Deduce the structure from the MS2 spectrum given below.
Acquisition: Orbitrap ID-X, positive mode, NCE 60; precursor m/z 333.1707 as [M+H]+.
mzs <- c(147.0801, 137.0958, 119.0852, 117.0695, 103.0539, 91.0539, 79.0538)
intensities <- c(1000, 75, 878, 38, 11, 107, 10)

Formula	C20H20N4O
Smiles	Cc1cc(C)c(C(=O)NCc2nccnc2-c2cccnc2)c(C)c1
Name	2,4,6-trimethyl-N-{[3-(pyridin-3-yl)pyrazin-2-yl]methyl}benzamide
